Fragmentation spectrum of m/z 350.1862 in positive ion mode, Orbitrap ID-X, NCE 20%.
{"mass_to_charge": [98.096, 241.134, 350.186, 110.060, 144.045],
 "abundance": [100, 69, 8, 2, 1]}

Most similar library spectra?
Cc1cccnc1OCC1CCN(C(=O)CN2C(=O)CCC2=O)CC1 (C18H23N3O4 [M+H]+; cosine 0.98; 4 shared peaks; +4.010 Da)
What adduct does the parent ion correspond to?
[M+H]+
Possible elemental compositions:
C21H23N3O2 (-0.3 ppm), C14H23N9S (-2.3 ppm), C16H23F4N3O (+3.4 ppm), C10H25F2N5O6 (+4.7 ppm); 19 CHNOPSFCl formulas within 5 ppm
Which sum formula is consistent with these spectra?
C21H23N3O2
Fragment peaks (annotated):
241.134 C15H17N2O+; 98.096 C6H12N+
Molecular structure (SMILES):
Cc1cc(OCC2CCN(C(=O)c3cc4ccccc4[nH]3)CC2)ccn1
